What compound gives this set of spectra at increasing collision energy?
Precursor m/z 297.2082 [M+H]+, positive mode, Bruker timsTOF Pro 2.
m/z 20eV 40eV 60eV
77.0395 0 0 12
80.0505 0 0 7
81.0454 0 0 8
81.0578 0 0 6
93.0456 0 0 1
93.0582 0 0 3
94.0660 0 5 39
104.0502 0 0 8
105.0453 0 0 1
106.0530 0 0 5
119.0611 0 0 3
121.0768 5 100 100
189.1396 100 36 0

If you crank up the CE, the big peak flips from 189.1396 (C12H17N2+) to 121.0768 (C7H9N2+).
FORMULA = C18H24N4
NAME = 2-cyclopentyl-N-[(pyridin-3-yl)methyl]-4,5,6,7-tetrahydro-2H-indazol-7-amine
SMILES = c1cncc(CNC2CCCc3cn(C4CCCC4)nc32)c1
